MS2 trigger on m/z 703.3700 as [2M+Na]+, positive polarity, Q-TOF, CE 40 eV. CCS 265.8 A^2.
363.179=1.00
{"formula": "C19H24N4O2", "rdbe": "10"}
